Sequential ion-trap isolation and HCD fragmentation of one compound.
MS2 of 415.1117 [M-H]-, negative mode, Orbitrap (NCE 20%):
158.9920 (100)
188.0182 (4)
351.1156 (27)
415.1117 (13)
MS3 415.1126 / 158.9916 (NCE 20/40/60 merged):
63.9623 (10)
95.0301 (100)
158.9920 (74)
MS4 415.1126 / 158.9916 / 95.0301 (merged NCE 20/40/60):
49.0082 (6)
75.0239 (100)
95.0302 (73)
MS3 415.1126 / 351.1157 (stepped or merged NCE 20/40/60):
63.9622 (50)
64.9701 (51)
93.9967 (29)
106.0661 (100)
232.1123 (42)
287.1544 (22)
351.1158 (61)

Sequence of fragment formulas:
C21H20FN2O4S-, minus C15H16N2O2 gives C6H4FO2S-, minus O2S gives C6H4F-
Which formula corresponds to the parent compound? C21H21FN2O4S
Structure, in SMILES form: CN(C1CCc2c(CC(=O)O)c3ccccc3n2C1)S(=O)(=O)c1ccc(F)cc1
